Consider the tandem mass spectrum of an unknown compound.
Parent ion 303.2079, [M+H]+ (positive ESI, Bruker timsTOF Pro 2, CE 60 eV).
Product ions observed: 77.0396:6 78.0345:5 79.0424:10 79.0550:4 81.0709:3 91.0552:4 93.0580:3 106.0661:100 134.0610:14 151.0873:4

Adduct [M+H]+ -> M = 303.2079 - 1.0073 = 302.2006 Da
Within 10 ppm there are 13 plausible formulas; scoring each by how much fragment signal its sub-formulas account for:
C11H26N8S +1.7 ppm, 91%
C18H26N2O2 +4.0 ppm, 100%
C13H27ClN6 +6.8 ppm, 24%
C13H24F2N6 -8.0 ppm, 91%
C11H23FN8O +9.1 ppm, 91%
Formula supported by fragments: C18H26N2O2, +4.0 ppm, RDBE 7.
Proposed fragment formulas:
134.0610 C8H8NO+, loss of C10H19NO
106.0661 C7H8N+, loss of C11H19NO2
79.0424 C5H5N+, loss of C13H22NO2
78.0345 C5H4N+, loss of C13H23NO2
77.0396 C6H5+, loss of C12H22N2O2
Observed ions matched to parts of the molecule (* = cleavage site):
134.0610 *C(=O)C(C)c1cccnc1
106.0661 *C(C)c1cccnc1
79.0424 *c1cccnc1
78.0345 *c1cccnc1
Best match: c1ccc(C(C)C(=O)NC2CCOC3(CCCCC3)C2)cn1 [C18H26N2O2]
